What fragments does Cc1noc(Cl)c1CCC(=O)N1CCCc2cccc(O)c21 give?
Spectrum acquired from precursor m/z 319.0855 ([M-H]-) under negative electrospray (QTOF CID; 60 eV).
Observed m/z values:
S [over 30%] at m/z 120.045 / 148.077.
M [5 to 30%] at m/z 132.045 / 144.045 / 146.061.
W [up to 5%] at m/z 118.029.
CCS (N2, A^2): 171.7
